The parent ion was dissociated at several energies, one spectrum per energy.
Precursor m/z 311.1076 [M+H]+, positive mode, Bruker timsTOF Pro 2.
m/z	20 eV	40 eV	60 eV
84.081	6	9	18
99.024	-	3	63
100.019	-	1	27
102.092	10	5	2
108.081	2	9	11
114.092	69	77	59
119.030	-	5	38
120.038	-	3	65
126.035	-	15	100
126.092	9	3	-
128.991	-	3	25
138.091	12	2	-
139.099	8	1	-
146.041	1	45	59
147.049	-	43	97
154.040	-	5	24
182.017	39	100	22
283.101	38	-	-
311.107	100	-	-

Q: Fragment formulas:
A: 154.040 C9H4N3+, 128.991 C6H3ClF+, 114.092 C6H12NO+, 102.092 C5H12NO+, 84.081 C5H10N+
Q: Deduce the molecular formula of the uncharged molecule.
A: C14H16ClFN4O
Q: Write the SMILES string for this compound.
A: OCC1CCCN1Cc1cn(-c2ccc(F)c(Cl)c2)nn1
Q: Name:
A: [(2R)-1-{[1-(3-chloro-4-fluorophenyl)-1H-1,2,3-triazol-4-yl]methyl}pyrrolidin-2-yl]methanol
